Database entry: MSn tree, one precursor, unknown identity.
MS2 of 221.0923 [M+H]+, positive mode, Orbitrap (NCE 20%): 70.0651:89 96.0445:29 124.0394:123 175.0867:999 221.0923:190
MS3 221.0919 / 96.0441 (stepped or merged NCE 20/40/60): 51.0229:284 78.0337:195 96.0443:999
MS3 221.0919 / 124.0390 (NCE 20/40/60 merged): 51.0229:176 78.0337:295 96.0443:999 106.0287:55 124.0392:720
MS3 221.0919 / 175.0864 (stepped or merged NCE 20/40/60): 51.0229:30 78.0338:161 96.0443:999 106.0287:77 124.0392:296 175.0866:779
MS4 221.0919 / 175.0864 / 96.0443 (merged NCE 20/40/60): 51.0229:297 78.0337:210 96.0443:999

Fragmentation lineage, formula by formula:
C11H13N2O3+, minus C6H7NO2 gives C5H6NO+
C11H13N2O3+, minus C5H7NO gives C6H6NO2+
C11H13N2O3+, minus CH2O2 gives C10H11N2O+, minus C5H5N gives C5H6NO+
formula	C11H12N2O3
smiles	O=C(O)C1CCCN1C(=O)c1ccccn1
